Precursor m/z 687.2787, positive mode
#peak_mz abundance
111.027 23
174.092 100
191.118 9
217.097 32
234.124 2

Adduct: [2M+H]+
Formula: C18H21N3O2S
Smiles: CC(NC(=O)NCc1cccc(N2CCCC2=O)c1)c1cccs1
Instrument: Bruker timsTOF Pro 2
Collision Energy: 60 eV
Ccs: 247.3
